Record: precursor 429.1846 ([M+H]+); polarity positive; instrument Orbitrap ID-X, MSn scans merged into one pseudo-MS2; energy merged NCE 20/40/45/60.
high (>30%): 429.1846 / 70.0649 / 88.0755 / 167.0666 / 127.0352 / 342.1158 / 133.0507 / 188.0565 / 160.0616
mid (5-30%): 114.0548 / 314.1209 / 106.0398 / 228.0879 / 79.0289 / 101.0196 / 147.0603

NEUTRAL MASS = 428.1772
CANDIDATE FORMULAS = C21H22F2N6O2 (+0.2 ppm), C31H24O2 (-0.7 ppm), C15H24N8O7 (+1.2 ppm), C26H27F3S (-2.9 ppm), C16H30F6N2S2 (+4.4 ppm); 86 CHNOPSFCl formulas within 5 ppm
FORMULA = C21H22F2N6O2
PRECURSOR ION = C21H23F2N6O2+
FRAGMENTS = 167.0666 C10H9F2+; 88.0755 C4H10NO+; 70.0649 C4H8N+
GROUPS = alcohol; urea; benzene ring; pyrrolidine; pyrazole; pyrimidine; aryl fluoride
SMILES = O=C(Nc1cnn2ccc(N3CCCC3c3cc(F)ccc3F)nc12)N1CCC(O)C1
NAME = Larotrectinib
